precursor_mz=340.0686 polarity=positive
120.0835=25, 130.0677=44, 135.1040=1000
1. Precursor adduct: [M+H]+
2. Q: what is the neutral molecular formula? C15H17NO4S2
3. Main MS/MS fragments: 135.1040 C9H13N+
4. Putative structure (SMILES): C(=O)(O)c1sc(S(=O)(=O)N(C)c2cc(C)ccc2C)cc1C
5. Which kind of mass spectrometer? Bruker timsTOF Pro 2
6. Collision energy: 20 eV
7. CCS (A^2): 173.8
